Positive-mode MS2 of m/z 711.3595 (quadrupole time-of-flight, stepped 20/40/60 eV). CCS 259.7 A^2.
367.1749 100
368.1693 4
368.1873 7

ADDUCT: [2M+Na]+
FORMULA: C18H24N4O3
FRAGMENTS: 367.1749 C18H24N4NaO3+
